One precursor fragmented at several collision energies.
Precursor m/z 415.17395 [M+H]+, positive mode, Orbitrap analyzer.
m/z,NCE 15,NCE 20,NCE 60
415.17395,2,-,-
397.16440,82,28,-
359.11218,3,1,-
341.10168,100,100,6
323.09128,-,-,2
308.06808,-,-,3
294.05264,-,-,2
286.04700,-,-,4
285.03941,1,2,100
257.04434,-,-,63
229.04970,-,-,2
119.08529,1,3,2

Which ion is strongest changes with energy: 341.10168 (C19H17O6+) at the low end, 285.03941 (C15H9O6+) at the high end.
- Can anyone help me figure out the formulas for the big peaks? 397.16440 C23H25O6+; 341.10168 C19H17O6+; 285.03941 C15H9O6+; 257.04434 C14H9O5+
- Which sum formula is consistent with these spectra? C23H26O7
- Name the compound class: Benzopyrans
- Where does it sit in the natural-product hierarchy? Shikimates and Phenylpropanoids > Xanthones
- Structure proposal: C(C)(C)=CCc1c(O)cc2oc3cc(O)c(O)c(CCC(C)(C)O)c3c(=O)c2c1O
- Common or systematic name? Garcinone C
- Source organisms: Garcinia mangostana, Garcinia xipshuanbannaensis
